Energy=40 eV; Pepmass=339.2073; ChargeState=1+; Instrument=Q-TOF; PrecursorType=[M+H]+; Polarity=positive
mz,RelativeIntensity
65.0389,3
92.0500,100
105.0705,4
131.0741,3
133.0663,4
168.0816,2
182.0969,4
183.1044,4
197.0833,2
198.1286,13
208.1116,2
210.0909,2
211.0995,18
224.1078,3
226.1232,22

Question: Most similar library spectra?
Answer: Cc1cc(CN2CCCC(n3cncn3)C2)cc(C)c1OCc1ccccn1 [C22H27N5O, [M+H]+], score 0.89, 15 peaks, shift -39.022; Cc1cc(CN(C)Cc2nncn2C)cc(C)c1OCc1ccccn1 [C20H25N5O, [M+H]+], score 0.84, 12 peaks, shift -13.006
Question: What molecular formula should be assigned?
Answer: C21H26N2O2
Question: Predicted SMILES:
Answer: Cc1cc(CN2CC3C(CO)C3C2)cc(C)c1OCc1ccccn1
Question: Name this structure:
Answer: [(1R,5S,6R)-3-({3,5-dimethyl-4-[(pyridin-2-yl)methoxy]phenyl}methyl)-3-azabicyclo[3.1.0]hexan-6-yl]methanol
